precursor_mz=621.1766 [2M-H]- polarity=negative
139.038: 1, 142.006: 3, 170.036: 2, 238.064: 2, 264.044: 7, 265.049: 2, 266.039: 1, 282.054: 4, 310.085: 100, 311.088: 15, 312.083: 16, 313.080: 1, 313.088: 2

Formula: C15H18ClNO4
Fragments: 310.085 C15H17ClNO4-, 282.054 C13H13ClNO4-, 264.044 C13H11ClNO3-
Smiles: CCOc1cc(Cl)ccc1NC(=O)C1CCC(C(=O)O)C1
Instrument: Bruker timsTOF Pro 2
Collision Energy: 40 eV
Ccs: 234.5
